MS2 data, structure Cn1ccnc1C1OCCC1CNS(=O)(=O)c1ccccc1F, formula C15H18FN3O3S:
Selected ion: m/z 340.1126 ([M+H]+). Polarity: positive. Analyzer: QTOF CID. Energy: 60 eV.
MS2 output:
# intense [above 30% of base peak]
95.030 [C6H4F+], 107.061, 121.077, 122.085, 123.092, 135.093
# moderate [5-30%]
133.077, 158.992 [C6H4FO2S+]
Collision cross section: 171.2
